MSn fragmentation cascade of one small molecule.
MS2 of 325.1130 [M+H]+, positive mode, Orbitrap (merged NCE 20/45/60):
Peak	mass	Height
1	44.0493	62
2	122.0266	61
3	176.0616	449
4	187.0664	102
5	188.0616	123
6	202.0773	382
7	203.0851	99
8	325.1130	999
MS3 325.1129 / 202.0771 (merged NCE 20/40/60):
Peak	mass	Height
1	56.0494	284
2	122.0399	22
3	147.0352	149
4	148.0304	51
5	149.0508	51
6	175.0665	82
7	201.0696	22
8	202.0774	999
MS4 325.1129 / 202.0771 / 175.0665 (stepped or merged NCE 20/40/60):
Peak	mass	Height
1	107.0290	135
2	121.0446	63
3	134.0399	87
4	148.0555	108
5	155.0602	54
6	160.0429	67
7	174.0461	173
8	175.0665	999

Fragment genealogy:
C14H18FN4O2S+, minus C3H9NO2S gives C11H9FN3+, minus CHN gives C10H8FN2+
Q: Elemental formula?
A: C14H17FN4O2S
Q: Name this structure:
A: N-{[1-(7-fluoroquinazolin-4-yl)azetidin-3-yl]methyl}-N-methylmethanesulfonamide
Q: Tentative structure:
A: CN(CC1CN(c2ncnc3cc(F)ccc23)C1)S(C)(=O)=O
